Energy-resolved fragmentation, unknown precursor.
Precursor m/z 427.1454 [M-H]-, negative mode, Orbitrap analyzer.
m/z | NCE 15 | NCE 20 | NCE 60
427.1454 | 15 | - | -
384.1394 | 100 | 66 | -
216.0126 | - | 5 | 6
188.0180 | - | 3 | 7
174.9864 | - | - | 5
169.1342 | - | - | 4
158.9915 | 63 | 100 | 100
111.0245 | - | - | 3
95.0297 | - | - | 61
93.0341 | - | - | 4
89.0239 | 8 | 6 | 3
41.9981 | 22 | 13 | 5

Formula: C18H25FN4O5S
Smiles: NC(=O)N1CCCC(CNC(=O)C2CC(O)CN2S(=O)(=O)c2ccc(F)cc2)C1
